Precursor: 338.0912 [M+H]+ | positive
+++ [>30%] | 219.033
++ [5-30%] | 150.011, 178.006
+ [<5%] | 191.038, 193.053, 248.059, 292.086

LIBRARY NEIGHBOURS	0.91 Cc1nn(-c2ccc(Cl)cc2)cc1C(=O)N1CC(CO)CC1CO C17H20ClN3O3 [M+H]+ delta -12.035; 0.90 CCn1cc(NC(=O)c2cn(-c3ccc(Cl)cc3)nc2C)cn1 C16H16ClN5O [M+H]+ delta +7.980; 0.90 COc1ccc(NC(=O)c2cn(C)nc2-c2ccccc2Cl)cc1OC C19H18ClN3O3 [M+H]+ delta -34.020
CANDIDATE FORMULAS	C11H17F2N5OS2 (-1.0 ppm), C15H16ClN3O4 (+2.9 ppm), C14H19ClF2NO2P (+8.7 ppm), C16H19NO3S2 (+9.8 ppm); 87 CHNOPSFCl formulas within 10 ppm
FORMULA	C15H16ClN3O4
FRAGMENTS	292.086 C14H15ClN3O2+, 219.033 C11H8ClN2O+, 193.053 C10H10ClN2+
NEUTRAL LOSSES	CH2O2 (formic acid (or H2O + CO)) to 292.086
RDBE	9
SMILES	Cc1nn(-c2ccc(Cl)cc2)cc1C(=O)NCCC(O)C(=O)O
INSTRUMENT	Bruker timsTOF Pro 2
COLLISION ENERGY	40 eV
CCS	183.8
